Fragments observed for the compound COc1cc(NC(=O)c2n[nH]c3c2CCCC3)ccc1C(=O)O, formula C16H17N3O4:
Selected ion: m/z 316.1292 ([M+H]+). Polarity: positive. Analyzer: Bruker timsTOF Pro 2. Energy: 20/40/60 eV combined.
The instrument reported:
298.119 999 C16H16N3O3+
149.072 837 C8H9N2O+
150.055 409 C8H8NO2+
151.039 133 C8H7O3+
316.129 84 C16H18N3O4+
107.037 39 C6H5NO+
94.065 38 C6H8N+
77.039 37 C6H5+
121.040 26 C6H5N2O+
135.032 24 C7H5NO2+
92.050 21 C6H6N+
Collision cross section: 178.4
